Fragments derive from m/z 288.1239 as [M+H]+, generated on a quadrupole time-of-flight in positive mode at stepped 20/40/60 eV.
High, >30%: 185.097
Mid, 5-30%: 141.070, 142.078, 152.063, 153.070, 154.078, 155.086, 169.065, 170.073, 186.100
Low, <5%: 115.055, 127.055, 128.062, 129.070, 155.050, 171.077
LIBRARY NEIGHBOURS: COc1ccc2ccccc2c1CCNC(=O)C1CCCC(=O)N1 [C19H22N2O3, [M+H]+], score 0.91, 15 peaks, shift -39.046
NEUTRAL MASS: 287.1158
FORMULA: C16H17NO4
PRECURSOR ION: C16H18NO4+
RDBE: 9
GROUPS: carboxylic acid, amide, methoxy, benzene ring
SMILES: COc1ccc2cc(C(C)C(=O)NCC(=O)O)ccc2c1
